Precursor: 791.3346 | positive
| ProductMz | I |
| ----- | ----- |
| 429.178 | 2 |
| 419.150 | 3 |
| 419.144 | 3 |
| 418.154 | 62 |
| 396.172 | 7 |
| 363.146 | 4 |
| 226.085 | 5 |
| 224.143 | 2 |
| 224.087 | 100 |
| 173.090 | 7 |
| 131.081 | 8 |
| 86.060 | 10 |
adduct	[2M+H]+
formula	C22H22FN3O3
groups	amide, benzene ring, indole, morpholine, aryl fluoride
smiles	NC(=O)C1CN(C(=O)CCc2c(-c3ccccc3)[nH]c3ccc(F)cc23)CCO1
instrument	Bruker timsTOF Pro 2
collision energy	60 eV
